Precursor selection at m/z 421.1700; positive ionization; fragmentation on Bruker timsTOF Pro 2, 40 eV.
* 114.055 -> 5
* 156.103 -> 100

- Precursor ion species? [M+H]+
- What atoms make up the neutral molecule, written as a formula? C23H24N4O2S
- Any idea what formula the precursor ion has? C23H25N4O2S+
- Which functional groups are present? amide, thioether, benzene ring, morpholine
- Deduced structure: O=C(CCCSc1nnc(-c2ccccc2)c(-c2ccccc2)n1)N1CCOCC1
